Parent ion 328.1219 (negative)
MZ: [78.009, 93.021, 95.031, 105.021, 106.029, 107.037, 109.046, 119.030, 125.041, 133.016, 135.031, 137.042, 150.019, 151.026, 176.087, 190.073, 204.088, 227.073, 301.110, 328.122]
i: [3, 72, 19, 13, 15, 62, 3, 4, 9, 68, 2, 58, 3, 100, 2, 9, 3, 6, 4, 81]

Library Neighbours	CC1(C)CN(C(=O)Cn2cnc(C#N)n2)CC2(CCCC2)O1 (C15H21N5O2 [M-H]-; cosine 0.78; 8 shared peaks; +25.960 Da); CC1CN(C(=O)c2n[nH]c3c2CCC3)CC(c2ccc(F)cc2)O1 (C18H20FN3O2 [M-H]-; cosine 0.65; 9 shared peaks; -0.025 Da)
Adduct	[M-H]-
Formula	C16H16FN5O2
Precursor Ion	C16H15FN5O2-
Fragments	137.042 C8H6FO-, 133.016 C5HN4O-, 107.037 C4H3N4-
Groups	amide; nitrile; benzene ring; morpholine; aryl fluoride
Smiles	CC1CN(C(=O)Cn2cnc(C#N)n2)CC(c2ccc(F)cc2)O1
Name	1-{2-[2-(4-fluorophenyl)-6-methylmorpholin-4-yl]-2-oxoethyl}-1H-1,2,4-triazole-3-carbonitrile
Instrument	Bruker timsTOF Pro 2
Collision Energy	20/40/60 eV combined
Ccs	180.9
